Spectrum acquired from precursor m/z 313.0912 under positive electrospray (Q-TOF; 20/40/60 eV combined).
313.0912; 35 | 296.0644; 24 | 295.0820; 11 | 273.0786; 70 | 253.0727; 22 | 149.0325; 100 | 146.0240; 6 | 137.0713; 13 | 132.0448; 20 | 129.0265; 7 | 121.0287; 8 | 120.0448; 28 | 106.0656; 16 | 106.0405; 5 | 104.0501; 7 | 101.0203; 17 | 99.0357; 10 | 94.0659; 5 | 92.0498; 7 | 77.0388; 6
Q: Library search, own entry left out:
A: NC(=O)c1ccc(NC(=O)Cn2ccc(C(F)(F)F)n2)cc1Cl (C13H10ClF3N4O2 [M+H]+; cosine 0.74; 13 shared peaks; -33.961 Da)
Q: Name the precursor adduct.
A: [M+H]+
Q: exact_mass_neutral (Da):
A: 312.0834
Q: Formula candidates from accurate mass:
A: C13H11F3N4O2 (+1.6 ppm), C9H16F4O7 (+2.3 ppm), C11H22ClN2O2PS (+3.6 ppm), C15H18ClFN2S (-7.7 ppm), C9H17ClF4N2O3 (-7.9 ppm); 61 CHNOPSFCl formulas within 10 ppm
Q: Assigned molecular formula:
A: C13H11F3N4O2
Q: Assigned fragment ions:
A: 296.0644 C13H9F3N3O2+; 273.0786 C13H10FN4O2+; 253.0727 C13H9N4O2+; 149.0325 C5H4F3N2+; 120.0448 C7H6NO+
Q: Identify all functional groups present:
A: amide, benzene ring, pyrazole, trifluoromethyl
Q: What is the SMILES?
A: C(=O)(Cn1ccc(C(F)(F)F)n1)Nc1ccc(C(N)=O)cc1
